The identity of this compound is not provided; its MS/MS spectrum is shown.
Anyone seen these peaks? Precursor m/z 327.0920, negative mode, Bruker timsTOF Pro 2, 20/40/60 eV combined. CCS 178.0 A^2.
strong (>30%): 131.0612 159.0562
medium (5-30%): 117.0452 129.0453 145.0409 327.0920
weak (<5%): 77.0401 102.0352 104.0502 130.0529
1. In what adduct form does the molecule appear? [M-H]-
2. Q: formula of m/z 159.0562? C9H7N2O-
3. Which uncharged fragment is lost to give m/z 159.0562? C7H8N2OS
4. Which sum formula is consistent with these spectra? C16H16N4O2S
5. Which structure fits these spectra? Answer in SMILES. n1(CC(=O)NCc2nc(C)c(C)s2)c(=O)cnc2ccccc21
